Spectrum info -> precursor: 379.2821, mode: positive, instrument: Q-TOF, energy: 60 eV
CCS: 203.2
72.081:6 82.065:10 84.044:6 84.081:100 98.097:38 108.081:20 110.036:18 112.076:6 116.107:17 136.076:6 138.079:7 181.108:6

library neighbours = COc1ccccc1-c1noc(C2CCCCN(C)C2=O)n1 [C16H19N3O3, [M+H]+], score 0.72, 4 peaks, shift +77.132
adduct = [M+H]+
neutral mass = 378.2743
formula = C19H34N6O2
fragments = 108.081 C7H10N+, 98.097 C6H12N+, 84.081 C5H10N+
diagnostic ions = 84.081 = tetrahydropyridinium (piperidine type)
smiles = Cc1c(C(=O)NCC(C)(C)N2CC(C)OC(C)C2)nnn1C1CCNCC1
